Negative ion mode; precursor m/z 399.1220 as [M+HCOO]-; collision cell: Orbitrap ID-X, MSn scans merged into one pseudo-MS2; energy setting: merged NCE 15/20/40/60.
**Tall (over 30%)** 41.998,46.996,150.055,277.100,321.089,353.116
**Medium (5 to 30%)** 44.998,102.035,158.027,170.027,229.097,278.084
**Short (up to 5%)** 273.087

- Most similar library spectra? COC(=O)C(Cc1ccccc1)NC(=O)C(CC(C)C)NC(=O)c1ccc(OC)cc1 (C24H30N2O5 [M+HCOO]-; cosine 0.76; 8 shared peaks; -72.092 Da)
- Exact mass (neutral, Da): 354.1249
- MolecularFormula: C16H22N2O5S
- What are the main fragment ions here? 353.116 C16H21N2O5S-, 277.100 C14H17N2O2S-, 150.055 C8H8NO2-
- Suggested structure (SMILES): c1cc(OC)ccc1C(=O)NCC(=O)NC(CCSC)C(=O)OC
- Proper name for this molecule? methyl N-((4-methoxyphenyl)carbonyl)glycylmethioninate
